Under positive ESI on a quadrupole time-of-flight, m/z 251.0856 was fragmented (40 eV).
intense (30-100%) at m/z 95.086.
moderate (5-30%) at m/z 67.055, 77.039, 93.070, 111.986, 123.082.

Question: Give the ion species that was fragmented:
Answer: [M+H-H2O]+
Question: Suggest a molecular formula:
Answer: C12H16N2O3S
Question: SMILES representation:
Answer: O=C(NC1CCCCCC1C(=O)O)c1cscn1
